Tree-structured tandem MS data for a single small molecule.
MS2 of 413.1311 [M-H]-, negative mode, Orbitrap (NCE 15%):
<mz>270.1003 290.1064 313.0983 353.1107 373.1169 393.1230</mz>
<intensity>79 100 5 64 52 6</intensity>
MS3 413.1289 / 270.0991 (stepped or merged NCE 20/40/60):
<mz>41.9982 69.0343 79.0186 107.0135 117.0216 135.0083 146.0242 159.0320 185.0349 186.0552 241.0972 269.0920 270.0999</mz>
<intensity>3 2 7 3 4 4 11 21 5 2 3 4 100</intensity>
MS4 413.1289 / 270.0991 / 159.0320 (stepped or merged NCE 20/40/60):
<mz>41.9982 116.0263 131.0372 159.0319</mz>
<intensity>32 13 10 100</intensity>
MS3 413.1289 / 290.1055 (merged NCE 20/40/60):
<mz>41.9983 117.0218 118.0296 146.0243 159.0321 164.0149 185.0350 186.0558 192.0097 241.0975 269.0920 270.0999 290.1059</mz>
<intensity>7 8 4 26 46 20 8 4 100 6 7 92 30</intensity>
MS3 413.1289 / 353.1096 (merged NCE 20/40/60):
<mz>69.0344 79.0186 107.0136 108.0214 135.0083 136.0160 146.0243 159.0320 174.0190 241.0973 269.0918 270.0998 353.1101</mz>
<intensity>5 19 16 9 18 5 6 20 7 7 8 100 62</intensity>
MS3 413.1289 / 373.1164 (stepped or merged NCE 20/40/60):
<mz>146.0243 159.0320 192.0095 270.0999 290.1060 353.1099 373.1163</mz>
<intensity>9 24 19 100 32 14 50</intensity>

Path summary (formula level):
C17H19F6N2O3-, minus C2H4O2 gives C15H15F6N2O-
C17H19F6N2O3-, minus F2H2 gives C17H17F4N2O3-
1. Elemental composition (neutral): C17H20F6N2O3
2. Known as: flecainide
3. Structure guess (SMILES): O=C(NCC1CCCCN1)c1cc(OCC(F)(F)F)ccc1OCC(F)(F)F
